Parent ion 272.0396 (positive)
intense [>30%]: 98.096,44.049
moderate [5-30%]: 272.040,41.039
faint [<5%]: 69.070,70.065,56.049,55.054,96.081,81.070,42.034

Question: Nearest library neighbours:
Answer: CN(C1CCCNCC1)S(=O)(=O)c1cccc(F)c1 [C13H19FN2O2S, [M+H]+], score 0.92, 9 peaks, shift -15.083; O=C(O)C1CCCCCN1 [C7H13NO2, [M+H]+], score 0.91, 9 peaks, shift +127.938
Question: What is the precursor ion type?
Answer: [M+H]+
Question: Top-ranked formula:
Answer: C10H14BrN3O
Question: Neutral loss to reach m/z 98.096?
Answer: C4H3BrN2O
Question: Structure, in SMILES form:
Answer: Brc1cnc(OCC2CCCNC2)nc1
Question: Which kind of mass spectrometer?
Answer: Orbitrap ID-X, MSn scans merged into one pseudo-MS2
Question: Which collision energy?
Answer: merged NCE 20/30/40/60
